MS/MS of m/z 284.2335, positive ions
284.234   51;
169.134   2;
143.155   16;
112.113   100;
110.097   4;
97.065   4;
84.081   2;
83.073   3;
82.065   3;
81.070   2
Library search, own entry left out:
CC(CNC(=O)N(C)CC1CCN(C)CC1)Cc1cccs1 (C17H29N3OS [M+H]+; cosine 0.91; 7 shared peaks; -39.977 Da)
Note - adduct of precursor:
[M+H]+
Molecular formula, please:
C15H29N3O2
Determine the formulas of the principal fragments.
143.155 C8H19N2+; 112.113 C7H14N+; 110.097 C7H12N+; 97.065 C6H9O+; 82.065 C5H8N+
Neutral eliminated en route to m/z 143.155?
C7H11NO2
Which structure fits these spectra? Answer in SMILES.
CN1CCC(CN(C)C(=O)NCCC2CCCO2)CC1
Instrument:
Bruker timsTOF Pro 2
Which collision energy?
stepped 20/40/60 eV
CCS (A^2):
169.9
